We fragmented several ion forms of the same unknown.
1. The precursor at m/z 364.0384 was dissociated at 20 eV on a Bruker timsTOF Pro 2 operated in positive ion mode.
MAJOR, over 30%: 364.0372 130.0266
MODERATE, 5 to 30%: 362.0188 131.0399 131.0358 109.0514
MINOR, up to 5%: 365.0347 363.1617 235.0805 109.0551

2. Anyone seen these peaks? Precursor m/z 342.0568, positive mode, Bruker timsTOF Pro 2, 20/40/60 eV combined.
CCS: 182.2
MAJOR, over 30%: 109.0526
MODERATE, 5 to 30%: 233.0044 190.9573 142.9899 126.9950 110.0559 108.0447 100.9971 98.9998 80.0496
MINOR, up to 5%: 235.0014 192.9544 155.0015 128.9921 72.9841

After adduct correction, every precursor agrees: 341.0492 from 364.0384 as [M+Na]+, 341.0495 from 342.0568 as [M+H]+.
FORMULA	C15H16ClNO4S
FRAGMENTS	from the [M+H]+ precursor, 233.0044 C9H10ClO3S+, 190.9573 C6H4ClO3S+, 126.9950 C6H4ClO+, 109.0526 C6H7NO+, 98.9998 C5H4Cl+
SMILES	CCCOc1cc(S(=O)(=O)Nc2ccccc2O)ccc1Cl
NAME	4-chloro-N-(2-hydroxyphenyl)-3-propoxybenzene-1-sulfonamide
